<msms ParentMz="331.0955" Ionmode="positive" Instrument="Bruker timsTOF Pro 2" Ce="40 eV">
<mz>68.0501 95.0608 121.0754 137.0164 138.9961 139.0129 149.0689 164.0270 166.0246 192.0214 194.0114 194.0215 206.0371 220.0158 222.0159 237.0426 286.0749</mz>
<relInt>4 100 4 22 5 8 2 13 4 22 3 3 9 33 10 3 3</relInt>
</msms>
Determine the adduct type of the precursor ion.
[M+H]+
Elemental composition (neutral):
C16H15ClN4O2
Report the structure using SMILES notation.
Cc1n[nH]cc1CNC(=O)Cc1coc(-c2ccc(Cl)cc2)n1
